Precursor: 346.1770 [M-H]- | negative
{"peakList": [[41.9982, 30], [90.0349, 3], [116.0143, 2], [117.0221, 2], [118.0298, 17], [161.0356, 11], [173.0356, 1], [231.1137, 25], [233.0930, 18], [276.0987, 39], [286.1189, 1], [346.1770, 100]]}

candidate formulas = C16H27F2N3OS (0.0 ppm), C18H25N3O4 (-0.7 ppm), C10H27ClFN7O3 (-1.5 ppm), C17H28F2NO2P (+4.9 ppm); 20 CHNOPSFCl formulas within 5 ppm
formula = C18H25N3O4
smiles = CCCCCn1c(=O)[nH]c2cc(C(=O)NCCCOC)ccc2c1=O
instrument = Orbitrap ID-X, MSn scans merged into one pseudo-MS2
collision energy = stepped or merged NCE 20/40/60
